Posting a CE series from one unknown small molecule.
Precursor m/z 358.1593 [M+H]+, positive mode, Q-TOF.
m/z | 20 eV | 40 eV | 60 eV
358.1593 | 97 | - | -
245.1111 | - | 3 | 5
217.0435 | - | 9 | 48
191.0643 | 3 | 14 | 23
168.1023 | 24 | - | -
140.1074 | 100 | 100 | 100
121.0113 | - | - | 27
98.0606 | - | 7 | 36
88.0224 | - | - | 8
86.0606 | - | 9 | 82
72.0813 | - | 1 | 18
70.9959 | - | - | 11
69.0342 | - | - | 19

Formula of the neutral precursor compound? C19H23N3O2S. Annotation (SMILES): C(=O)(Nc1sc(-c2ccccc2)nc1C)C(C(C)C)N1CCCC1=O. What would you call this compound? 3-methyl-N-(4-methyl-2-phenyl-1,3-thiazol-5-yl)-2-(2-oxopyrrolidin-1-yl)butanamide.
